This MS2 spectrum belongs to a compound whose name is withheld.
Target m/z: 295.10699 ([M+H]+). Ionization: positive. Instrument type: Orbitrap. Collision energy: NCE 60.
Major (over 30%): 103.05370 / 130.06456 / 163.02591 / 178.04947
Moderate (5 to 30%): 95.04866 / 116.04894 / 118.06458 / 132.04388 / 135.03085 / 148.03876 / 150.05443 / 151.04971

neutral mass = 294.1004
precursor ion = C17H15N2O3+
fragments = 178.04947 C9H8NO3+; 163.02591 C8H5NO3+; 150.05443 C8H8NO2+; 132.04388 C8H6NO+; 130.06456 C9H8N+; 118.06458 C8H8N+; 103.05370 C8H7+; 95.04866 C6H7O+
formula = C17H14N2O3
rdbe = 12
groups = lactam; phenol; methoxy; benzene ring
smiles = C12C=Nc3cc(O)c(OC)cc3C(=O)N1c1ccccc1C2
